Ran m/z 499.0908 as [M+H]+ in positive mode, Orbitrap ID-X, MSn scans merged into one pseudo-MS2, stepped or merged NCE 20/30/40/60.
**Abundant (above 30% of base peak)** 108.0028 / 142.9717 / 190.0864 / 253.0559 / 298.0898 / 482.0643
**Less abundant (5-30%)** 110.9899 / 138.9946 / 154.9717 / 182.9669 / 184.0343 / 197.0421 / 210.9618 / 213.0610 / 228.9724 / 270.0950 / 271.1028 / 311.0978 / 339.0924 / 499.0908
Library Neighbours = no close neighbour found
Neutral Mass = 498.0839
Formula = C25H23ClN2O3S2
Smiles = O=C1CC(c2ccc(N3CCOCC3)cc2)(c2ccsc2)NC(=O)C1Sc1ccccc1Cl
